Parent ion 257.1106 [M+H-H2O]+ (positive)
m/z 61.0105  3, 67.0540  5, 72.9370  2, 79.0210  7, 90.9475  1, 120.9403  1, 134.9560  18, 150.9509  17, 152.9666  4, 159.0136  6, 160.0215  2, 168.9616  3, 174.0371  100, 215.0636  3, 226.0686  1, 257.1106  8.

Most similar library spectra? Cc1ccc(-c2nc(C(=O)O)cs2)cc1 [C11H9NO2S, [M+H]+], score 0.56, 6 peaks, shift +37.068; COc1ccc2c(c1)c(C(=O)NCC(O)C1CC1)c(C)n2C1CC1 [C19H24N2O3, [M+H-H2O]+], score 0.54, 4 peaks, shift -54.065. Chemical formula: C15H18N2OS. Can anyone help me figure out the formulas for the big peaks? 215.0636 C12H11N2S+; 174.0371 C10H8NS+; 159.0136 C9H5NS+; 67.0540 C5H7+. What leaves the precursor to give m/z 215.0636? C3H6. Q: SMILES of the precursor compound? CN(C(=O)c1cc2ccccc2s1)C(CN)C1CC1. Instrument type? Orbitrap ID-X. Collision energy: 45% (normalized).
